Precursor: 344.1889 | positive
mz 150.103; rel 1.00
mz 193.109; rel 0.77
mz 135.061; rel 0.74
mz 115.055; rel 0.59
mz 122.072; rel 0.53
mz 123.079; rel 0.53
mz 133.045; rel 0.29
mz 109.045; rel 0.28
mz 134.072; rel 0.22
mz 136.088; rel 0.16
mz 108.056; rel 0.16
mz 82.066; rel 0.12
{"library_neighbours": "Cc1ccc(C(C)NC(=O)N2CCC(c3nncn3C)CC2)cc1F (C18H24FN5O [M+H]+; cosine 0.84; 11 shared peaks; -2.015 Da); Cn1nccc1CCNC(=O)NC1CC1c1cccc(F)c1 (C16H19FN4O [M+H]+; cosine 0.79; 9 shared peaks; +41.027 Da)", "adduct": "[M+H]+", "neutral_mass": "343.1808", "candidate_formulas": "C17H29NO4S (-0.3 ppm), C18H22FN5O (+2.3 ppm), C14H30FNO5S (-3.6 ppm); 36 CHNOPSFCl formulas within 10 ppm", "formula": "C18H22FN5O", "fragments": "193.109 C9H13N4O+, 135.061 C9H8F+, 115.055 C9H7+", "diagnostic_ions": "109.045 = fluorobenzyl", "smiles": "Cn1cnnc1C1CCN(C(=O)NC2CCc3c(F)cccc32)CC1", "instrument": "Bruker timsTOF Pro 2", "collision_energy": "60 eV", "ccs": "182.3"}
